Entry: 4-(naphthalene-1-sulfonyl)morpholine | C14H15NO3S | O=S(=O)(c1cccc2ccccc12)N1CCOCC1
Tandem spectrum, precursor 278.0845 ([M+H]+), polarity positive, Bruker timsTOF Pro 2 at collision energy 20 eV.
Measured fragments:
86.060(17) C4H8NO+
127.055(100) C10H7+
143.050(9)
155.060(10)
191.017(77) C10H7O2S+
193.017(6)
278.086(22) C14H16NO3S+
